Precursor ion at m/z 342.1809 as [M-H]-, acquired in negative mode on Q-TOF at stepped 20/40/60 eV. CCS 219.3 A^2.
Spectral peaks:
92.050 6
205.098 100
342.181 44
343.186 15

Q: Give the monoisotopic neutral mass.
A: 343.1896
Q: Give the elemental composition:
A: C19H25N3O3
Q: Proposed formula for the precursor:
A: C19H24N3O3-
Q: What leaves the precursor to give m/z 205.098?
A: C8H11NO
Q: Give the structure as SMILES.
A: O=C(Nc1ccc(C(=O)N2CCOCC2)cc1)C1CC12CCNCC2
